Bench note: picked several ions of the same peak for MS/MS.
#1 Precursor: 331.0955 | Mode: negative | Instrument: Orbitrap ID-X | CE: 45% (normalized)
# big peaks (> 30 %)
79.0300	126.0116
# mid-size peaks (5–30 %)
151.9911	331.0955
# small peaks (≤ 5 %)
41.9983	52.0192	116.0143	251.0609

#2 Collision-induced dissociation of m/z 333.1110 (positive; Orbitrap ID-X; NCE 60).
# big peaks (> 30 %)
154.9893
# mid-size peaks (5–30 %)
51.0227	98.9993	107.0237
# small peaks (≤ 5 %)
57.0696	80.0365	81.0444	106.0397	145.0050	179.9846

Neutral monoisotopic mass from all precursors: 332.1028 from 331.0955 as [M-H]-, 332.1037 from 333.1110 as [M+H]+.
Neutral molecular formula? C16H17ClN4O2. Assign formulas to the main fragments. from the [M+H]+ precursor, 107.0237 C5H3N2O+, 106.0397 C5H4N3+, 81.0444 C4H5N2+, 80.0365 C4H4N2+, 57.0696 C4H9+. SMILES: CC(C)CNC(=O)c1ccc(NC(=O)c2ccnnc2)cc1Cl.
